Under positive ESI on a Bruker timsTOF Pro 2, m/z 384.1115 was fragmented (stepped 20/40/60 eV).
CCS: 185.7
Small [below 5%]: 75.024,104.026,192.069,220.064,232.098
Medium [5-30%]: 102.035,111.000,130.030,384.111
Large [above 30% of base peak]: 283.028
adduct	[M+H]+
neutral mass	383.1037
precursor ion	C20H19ClN3O3+
fragments	283.028 C15H8ClN2O2+; 130.030 C8H4NO+; 111.000 C6H4Cl+; 102.035 C7H4N+
formula	C20H18ClN3O3
rdbe	13
groups	amide; alcohol; benzene ring; piperidine; aryl chloride
smiles	C1C(O)CCCN1C(=O)c1ccccc1-c1nc(-c2cccc(Cl)c2)no1
